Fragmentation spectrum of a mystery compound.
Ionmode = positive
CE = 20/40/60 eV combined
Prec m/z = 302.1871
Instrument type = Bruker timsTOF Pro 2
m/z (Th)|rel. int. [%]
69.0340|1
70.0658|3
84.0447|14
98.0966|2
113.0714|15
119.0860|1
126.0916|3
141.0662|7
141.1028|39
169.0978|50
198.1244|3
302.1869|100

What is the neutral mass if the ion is [M+H]+? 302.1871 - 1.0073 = 301.1798 Da.
Candidates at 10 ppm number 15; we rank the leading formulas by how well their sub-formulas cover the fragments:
C14H24FN3O3 -1.1 ppm, 98%
C17H23N3O2 +2.6 ppm, 98%
C14H27N3O2S -8.5 ppm, 98%
Fragment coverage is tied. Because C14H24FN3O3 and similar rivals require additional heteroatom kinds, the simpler C17H23N3O2 is chosen (+2.6 ppm; RDBE 8).
Fragment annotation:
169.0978 C8H13N2O2+, loss of C9H11N
141.1028 C7H13N2O+, loss of C10H11NO
141.0662 C6H9N2O2+, loss of C11H15N
113.0714 C5H9N2O+, loss of C12H15NO
84.0447 C4H6NO+, loss of C13H18N2O
Give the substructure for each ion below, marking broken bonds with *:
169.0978 *CCCN1C(=O)NC(C)(C)C1=O
141.0662 *CN1C(=O)NC(C)(C)C1=O
Result: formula C17H23N3O2, SMILES c1cccc2c1CN(CCCN1C(=O)NC(C)(C)C1=O)CC2
